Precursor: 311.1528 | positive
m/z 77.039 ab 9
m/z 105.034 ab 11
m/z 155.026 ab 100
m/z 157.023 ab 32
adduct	[M+H]+
formula	C16H23ClN2O2
fragments	155.026 C8H8ClO+; 105.034 C7H5O+; 77.039 C6H5+
diagnostic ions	77.039 = phenyl
smiles	COc1ccc(CN2CCCC(CNC(C)=O)C2)cc1Cl
name	N-({1-[(3-chloro-4-methoxyphenyl)methyl]piperidin-3-yl}methyl)acetamide
instrument	Bruker timsTOF Pro 2
collision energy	40 eV
ccs	175.7
